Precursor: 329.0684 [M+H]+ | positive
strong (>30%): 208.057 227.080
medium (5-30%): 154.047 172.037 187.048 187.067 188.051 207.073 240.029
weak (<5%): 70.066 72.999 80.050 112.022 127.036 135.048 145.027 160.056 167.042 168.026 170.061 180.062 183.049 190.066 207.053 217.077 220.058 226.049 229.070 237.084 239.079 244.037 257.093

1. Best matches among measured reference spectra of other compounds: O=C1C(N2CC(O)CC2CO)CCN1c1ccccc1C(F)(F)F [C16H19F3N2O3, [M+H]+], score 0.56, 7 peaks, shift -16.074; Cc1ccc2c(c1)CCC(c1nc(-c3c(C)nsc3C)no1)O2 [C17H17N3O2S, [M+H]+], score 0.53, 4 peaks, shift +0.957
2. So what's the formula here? C13H11F3N4OS
3. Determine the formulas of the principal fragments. 240.029 C11H8F2NOS+; 208.057 C11H8F2NO+; 188.051 C11H7FNO+; 180.062 C10H8F2N+; 172.037 C8H5F3N+; 70.066 C4H8N+
4. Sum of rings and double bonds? 9
5. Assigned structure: O=C1C(Sc2cnn[nH]2)CCN1c1ccccc1C(F)(F)F
6. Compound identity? 3-(1H-1,2,3-triazol-5-ylsulfanyl)-1-[2-(trifluoromethyl)phenyl]pyrrolidin-2-one
7. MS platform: Bruker timsTOF Pro 2
8. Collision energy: 40 eV
9. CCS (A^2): 166.2
